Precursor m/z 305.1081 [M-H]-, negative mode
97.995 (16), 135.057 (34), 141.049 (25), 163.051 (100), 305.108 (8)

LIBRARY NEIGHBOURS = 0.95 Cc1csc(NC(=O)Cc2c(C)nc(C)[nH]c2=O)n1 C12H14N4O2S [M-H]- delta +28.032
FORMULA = C14H18N4O2S
FRAGMENTS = 163.051 C8H7N2O2-, 141.049 C6H9N2S-, 135.057 C7H7N2O-
RDBE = 8
SMILES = c1sc(NC(=O)Cc2c(C)nc(C)[nH]c2=O)nc1C(C)C
INSTRUMENT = Bruker timsTOF Pro 2
COLLISION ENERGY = 20/40/60 eV combined
CCS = 177.6
